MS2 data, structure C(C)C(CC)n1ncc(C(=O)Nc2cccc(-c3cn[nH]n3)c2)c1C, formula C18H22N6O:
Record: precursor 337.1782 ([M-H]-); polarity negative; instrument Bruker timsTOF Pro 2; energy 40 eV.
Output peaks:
m/z	Height
81.046	0.19
103.043	0.15
106.041	0.03
130.053	0.14
131.061	1.00
151.124	0.19
157.041	0.42
158.036	0.08
159.068	0.16
185.047	0.28
211.075	0.18
337.178	0.10
